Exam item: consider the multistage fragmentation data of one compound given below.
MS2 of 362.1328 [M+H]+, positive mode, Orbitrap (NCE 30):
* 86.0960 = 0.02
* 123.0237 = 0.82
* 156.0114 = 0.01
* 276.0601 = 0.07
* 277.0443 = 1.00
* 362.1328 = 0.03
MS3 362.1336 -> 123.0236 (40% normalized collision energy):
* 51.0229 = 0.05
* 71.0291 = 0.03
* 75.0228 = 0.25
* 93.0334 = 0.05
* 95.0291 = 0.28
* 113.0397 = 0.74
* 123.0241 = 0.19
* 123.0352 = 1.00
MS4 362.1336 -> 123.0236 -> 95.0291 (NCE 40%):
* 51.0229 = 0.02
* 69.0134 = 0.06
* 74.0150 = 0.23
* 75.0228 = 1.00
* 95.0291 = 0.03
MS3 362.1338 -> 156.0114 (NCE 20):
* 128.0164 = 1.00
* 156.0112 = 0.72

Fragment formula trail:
C18H21FN3O2S+ -(C11H17N3OS)-> C7H4FO+ -(CO)-> C6H4F+
FORMULA: C18H20FN3O2S
SMILES: O=C(CCc1csc(NC(=O)c2ccc(F)cc2)n1)NC1CCCC1
